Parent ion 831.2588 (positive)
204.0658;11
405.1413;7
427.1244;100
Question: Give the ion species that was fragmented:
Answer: [2M+Na]+
Question: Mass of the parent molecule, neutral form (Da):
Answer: 404.1348
Question: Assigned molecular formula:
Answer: C21H19F3N2O3
Question: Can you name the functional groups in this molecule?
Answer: amide; lactam; benzene ring; trifluoromethyl
Question: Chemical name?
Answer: 4-{3-oxo-3-[6-(trifluoromethyl)-1,2,3,4-tetrahydroquinolin-1-yl]propyl}-3,4-dihydro-2H-1,4-benzoxazin-3-one
Question: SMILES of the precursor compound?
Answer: O=C(CCN1C(=O)COc2ccccc21)N1CCCc2cc(C(F)(F)F)ccc21
Question: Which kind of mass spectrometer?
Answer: Bruker timsTOF Pro 2
Question: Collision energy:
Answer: 40 eV
Question: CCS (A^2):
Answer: 276.9
